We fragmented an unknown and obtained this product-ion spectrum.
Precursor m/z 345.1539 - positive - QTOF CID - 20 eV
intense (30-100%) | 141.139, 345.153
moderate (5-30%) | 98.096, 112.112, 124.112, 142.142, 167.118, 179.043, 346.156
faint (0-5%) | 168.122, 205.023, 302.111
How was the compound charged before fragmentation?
[M+H]+
Identify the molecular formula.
C15H19F3N4O2
Connectivity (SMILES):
CN1CCC2(CC1)CCN2C(=O)Nc1cc(C(F)(F)F)c[nH]c1=O
